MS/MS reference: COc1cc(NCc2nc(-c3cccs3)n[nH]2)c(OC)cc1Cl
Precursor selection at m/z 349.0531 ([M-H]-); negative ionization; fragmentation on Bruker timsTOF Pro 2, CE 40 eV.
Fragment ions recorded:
30-100% | 155.9857	163.0207	170.0356	171.0092	297.0447 [C14H9N4O2S-]
5-30% | 146.0249 [C8H4NO2-]	175.0082	251.0389	269.0479	279.0354 [C14H7N4OS-]	283.0271	319.0060 [C13H8ClN4O2S-]
